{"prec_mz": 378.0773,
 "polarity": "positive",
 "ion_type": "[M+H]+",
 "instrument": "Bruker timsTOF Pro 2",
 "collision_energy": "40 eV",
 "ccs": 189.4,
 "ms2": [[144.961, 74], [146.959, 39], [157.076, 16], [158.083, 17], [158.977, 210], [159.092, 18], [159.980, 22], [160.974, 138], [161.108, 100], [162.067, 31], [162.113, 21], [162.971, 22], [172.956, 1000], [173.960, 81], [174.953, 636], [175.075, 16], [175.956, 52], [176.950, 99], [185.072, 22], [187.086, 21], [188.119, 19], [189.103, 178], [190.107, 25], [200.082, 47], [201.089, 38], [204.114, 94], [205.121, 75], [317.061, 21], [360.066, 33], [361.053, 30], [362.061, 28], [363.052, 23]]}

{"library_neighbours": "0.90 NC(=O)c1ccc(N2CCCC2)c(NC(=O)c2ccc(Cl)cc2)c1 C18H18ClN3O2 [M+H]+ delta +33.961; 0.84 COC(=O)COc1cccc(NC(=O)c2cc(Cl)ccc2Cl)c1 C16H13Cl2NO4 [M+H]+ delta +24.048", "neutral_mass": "377.0698", "candidate_formulas": "C18H17Cl2N3O2 (+0.6 ppm), C19H12ClN5O2 (+5.5 ppm), C10H13F5N5O3P (+6.4 ppm), C10H18ClF2N5O4S (-9.5 ppm); 149 CHNOPSFCl formulas within 10 ppm", "formula": "C18H17Cl2N3O2", "smiles": "c1cc(Cl)c(C(=O)Nc2cc(C(N)=O)ccc2N2CCCC2)cc1Cl"}
